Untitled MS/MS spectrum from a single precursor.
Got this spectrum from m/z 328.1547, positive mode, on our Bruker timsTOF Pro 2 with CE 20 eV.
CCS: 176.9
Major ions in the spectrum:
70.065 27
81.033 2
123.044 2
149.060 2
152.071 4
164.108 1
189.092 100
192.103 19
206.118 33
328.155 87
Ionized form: [M+H]+. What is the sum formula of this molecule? C19H21NO4. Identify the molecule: 1-[2-(2,3-dihydro-1,4-benzodioxin-6-yl)pyrrolidin-1-yl]-3-(furan-2-yl)propan-1-one. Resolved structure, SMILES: O=C(CCc1ccco1)N1CCCC1c1ccc2c(c1)OCCO2.
